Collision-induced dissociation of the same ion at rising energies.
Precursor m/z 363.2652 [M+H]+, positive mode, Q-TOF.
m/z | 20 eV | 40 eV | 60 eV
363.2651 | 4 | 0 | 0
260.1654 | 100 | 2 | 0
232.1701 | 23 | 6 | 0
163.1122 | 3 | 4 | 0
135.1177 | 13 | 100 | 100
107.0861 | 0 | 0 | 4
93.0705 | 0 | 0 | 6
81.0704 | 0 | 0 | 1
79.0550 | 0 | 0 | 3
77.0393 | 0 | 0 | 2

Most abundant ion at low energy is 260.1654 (C16H22NO2+); at high energy it is 135.1177 (C10H15+).
Q: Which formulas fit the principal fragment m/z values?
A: 260.1654 C16H22NO2+, 232.1701 C15H22NO+, 135.1177 C10H15+
Q: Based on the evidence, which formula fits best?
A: C21H34N2O3
Q: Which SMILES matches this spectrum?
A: CCC(COC)NC(=O)C1CCCN1C(=O)C12CC3CC(CC(C3)C1)C2
